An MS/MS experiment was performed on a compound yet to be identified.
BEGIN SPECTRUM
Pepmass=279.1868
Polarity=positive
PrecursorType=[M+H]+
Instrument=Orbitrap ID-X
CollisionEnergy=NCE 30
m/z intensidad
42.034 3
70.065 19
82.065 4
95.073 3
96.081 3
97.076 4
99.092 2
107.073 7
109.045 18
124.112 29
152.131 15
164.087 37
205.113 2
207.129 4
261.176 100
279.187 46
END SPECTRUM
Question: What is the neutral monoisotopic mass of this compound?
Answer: 278.1794
Question: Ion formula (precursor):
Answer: C16H24FN2O+
Question: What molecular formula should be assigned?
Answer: C16H23FN2O
Question: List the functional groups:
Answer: alcohol, tertiary amine, benzene ring, piperazine, aryl fluoride
Question: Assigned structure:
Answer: OC(CN1CCN(Cc2ccccc2F)CC1)C1CC1
